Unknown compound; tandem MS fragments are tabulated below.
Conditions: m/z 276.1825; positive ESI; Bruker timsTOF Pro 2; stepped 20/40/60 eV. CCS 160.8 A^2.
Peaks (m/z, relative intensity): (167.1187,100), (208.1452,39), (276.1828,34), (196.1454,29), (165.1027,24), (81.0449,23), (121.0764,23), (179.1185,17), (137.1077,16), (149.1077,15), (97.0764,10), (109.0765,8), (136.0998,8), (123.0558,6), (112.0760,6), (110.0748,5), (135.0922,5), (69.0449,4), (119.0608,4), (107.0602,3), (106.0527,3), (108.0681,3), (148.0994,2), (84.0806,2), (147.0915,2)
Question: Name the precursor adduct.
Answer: [M+H]+
Question: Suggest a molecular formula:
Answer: C14H21N5O
Question: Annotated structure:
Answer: CCn1ccnc1C1OCCC1CNCc1ncc[nH]1
Question: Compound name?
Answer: {[(2R,3S)-2-(1-ethyl-1H-imidazol-2-yl)oxolan-3-yl]methyl}[(1H-imidazol-2-yl)methyl]amine
